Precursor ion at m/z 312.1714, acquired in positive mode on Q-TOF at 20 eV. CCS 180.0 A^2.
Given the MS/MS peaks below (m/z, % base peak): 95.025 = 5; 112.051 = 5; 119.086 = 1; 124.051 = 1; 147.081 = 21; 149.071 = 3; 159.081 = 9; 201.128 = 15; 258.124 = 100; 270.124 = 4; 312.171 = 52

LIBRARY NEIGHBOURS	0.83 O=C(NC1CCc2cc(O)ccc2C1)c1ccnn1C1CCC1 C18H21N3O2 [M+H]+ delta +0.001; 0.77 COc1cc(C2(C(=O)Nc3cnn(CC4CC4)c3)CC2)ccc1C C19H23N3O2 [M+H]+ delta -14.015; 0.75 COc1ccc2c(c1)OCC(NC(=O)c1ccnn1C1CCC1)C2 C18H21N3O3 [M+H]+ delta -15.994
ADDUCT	[M+H]+
CANDIDATE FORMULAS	C18H21N3O2 (+2.4 ppm), C16H26NO3P (-2.9 ppm), C13H27FNO4P (-6.6 ppm), C14H27ClFNO3 (-7.2 ppm); 24 CHNOPSFCl formulas within 10 ppm
FORMULA	C18H21N3O2
FRAGMENTS	258.124 C14H16N3O2+; 159.081 C11H11O+; 147.081 C10H11O+; 112.051 C4H6N3O+; 95.025 C4H3N2O+
NAME	1-cyclobutyl-N-(8-methyl-3,4-dihydro-2H-1-benzopyran-3-yl)-1H-pyrazole-5-carboxamide
SMILES	c1cc(C(=O)NC2COc3c(C)cccc3C2)n(C2CCC2)n1
